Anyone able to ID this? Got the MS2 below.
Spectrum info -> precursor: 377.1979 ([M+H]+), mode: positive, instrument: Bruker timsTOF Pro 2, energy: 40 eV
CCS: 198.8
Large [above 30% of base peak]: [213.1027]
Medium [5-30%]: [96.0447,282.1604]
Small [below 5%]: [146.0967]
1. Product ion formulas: 282.1604 C17H20N3O+; 213.1027 C13H13N2O+; 96.0447 C5H6NO+
2. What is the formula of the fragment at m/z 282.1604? C17H20N3O+
3. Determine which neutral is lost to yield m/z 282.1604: C5H5NO
4. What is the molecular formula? C22H24N4O2
5. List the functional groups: amide; benzene ring; pyridine; pyrrolidine; pyrazole
6. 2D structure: Cc1ccc(C)c(-n2ncc(C(=O)N3CCC(Oc4cccnc4)C3)c2C)c1
